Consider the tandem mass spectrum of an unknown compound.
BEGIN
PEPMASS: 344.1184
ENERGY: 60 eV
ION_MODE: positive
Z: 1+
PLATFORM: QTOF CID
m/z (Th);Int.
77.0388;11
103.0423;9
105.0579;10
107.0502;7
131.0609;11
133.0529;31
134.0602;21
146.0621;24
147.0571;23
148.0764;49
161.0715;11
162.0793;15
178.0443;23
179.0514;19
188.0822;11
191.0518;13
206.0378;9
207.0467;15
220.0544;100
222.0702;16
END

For [M+H]+ the neutral molecule weighs 344.1184 - 1.0073 = 343.1111.
formula_candidates=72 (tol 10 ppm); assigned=C16H17N5O2S; error=+2.4 ppm; rdbe=11
Sub-formulas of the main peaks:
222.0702 C10H12N3OS+, loss of C6H6N2O
220.0544 C10H10N3OS+, loss of C6H8N2O
188.0822 C10H10N3O+, loss of C6H8N2OS
178.0443 C8H8N3S+, loss of C8H10N2O2
77.0388 C6H5+, loss of C10H13N5O2S; phenyl
Candidate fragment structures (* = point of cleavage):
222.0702 *Sc1nnc(-c2cccc(OC)c2)n1C
220.0544 *Sc1nnc(-c2cccc(OC)c2)n1C
188.0822 *c1nnc(-c2cccc(OC)c2)n1C
77.0388 *c1cccc(*)c1
This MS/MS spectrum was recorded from COc1cccc(-c2nnc(SCc3noc(C4CC4)n3)n2C)c1, which has the formula C16H17N5O2S.
